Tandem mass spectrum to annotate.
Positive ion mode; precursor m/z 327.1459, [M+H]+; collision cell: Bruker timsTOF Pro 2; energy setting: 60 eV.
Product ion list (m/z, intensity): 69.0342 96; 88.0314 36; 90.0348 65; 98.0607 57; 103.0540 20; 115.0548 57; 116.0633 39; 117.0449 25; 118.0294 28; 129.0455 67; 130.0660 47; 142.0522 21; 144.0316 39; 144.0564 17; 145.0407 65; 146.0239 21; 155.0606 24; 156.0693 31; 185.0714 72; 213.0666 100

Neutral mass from [M+H]+: 327.1459 - 1.0073 = 326.1386 Da.
Formula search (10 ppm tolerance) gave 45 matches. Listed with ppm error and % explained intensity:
C10H18N10OS +0.1 ppm, 100%
C17H18N4O3 +2.2 ppm, 100%
C11H19N8O2P +5.4 ppm, 100%
Tie-break: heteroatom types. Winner C17H18N4O3 (+2.2 ppm, RDBE 11); runner-up C10H18N10OS needs more element kinds.
Here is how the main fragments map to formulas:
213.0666 C12H9N2O2+, loss of C5H10N2O
185.0714 C11H9N2O+, loss of C6H10N2O2
129.0455 C8H5N2+, loss of C9H14N2O3
90.0348 C6H4N+, loss of C11H15N3O3
69.0342 C4H5O+, loss of C13H14N4O2
Result: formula C17H18N4O3, SMILES CN1CCC(NC(=O)c2cccc(-c3noc(C4CC4)n3)c2)C1=O
